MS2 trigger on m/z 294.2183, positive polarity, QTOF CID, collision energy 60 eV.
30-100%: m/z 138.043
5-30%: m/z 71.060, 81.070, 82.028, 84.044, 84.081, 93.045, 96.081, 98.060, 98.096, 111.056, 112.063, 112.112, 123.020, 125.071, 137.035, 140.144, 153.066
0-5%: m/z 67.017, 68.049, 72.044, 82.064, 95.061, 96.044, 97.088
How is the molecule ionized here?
[M+H]+
Formula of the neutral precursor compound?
C16H27N3O2
Compound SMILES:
CCCC1(C)CCCN(C(=O)c2c(C)nn(C)c2OC)C1
